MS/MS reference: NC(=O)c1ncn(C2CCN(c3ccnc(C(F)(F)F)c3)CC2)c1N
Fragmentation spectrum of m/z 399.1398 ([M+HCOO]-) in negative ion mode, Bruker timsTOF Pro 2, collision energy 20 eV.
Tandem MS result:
(399.141,5)
(353.135,82) <C15H16F3N6O->
(191.093,4) <C9H11N4O->
(161.034,100) <C6H4F3N2->
(125.047,75) <C4H5N4O->
CCS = 191.6
